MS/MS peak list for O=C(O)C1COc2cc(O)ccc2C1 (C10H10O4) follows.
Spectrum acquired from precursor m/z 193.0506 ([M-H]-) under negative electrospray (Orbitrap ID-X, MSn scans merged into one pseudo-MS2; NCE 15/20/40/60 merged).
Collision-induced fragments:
41.0030:34.6 (C2HO-); 105.0709:32.0 (C8H9-); 107.0501:9.1 (C7H7O-); 108.0216:5.0 (C6H4O2-); 134.0372:4.9 (C8H6O2-); 149.0604:100.0 (C9H9O2-)
